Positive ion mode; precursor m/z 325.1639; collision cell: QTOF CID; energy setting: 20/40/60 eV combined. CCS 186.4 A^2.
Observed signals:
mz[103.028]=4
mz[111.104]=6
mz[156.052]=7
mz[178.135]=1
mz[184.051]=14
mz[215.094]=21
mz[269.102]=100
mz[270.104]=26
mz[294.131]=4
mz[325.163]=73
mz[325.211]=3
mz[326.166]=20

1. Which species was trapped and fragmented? [M+Na]+
2. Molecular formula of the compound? C16H22N4O2
3. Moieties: amide, benzene ring
4. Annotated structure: Cc1ccc(NC(=O)Cn2cnn(C(C)(C)C)c2=O)c(C)c1
